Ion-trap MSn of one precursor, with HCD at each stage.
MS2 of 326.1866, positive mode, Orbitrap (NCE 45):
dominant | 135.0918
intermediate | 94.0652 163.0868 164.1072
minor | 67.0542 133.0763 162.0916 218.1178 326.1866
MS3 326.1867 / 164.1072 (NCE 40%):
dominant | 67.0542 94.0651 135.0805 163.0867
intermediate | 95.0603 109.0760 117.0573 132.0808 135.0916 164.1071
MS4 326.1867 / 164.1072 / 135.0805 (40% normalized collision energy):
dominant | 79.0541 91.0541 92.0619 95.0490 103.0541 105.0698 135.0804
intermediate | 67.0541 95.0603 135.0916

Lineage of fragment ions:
C19H24N3O2+, minus C9H10N2O gives C10H14NO+, minus CH3N gives C9H11O+
Question: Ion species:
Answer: [M+H]+
Question: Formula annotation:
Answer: C19H23N3O2
Question: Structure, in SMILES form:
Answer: COc1ccc2c(c1)CCN(C(=O)C1CCc3nc(C)[nH]c3C1)C2
